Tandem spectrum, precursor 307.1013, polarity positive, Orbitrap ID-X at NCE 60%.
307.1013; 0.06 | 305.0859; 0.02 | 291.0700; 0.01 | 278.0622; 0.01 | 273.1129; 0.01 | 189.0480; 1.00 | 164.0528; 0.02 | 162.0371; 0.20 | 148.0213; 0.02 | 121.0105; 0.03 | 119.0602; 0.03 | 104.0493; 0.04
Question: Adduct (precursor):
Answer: [M+H]+
Question: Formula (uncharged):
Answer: C17H14N4S
Question: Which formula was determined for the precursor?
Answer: C17H15N4S+
Question: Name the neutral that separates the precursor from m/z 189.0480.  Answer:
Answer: C7H6N2
Question: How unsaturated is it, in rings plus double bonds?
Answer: 13
Question: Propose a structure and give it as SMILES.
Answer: Cc1nc(-n2cnc3ccccc32)c2c3c(sc2n1)CCC3
